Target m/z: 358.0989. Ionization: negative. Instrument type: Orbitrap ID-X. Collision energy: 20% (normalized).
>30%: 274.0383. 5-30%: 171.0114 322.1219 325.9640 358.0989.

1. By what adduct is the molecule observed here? [M+Cl]-
2. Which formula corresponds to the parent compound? C15H21N3O3S
3. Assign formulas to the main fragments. 322.1219 C15H20N3O3S-
4. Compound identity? 1-(4-cyclopentyl-1,3-thiazole-5-carbonyl)-4-hydroxypiperidine-4-carboxamide
5. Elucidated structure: C1CC(O)(C(N)=O)CCN1C(=O)c1scnc1C1CCCC1
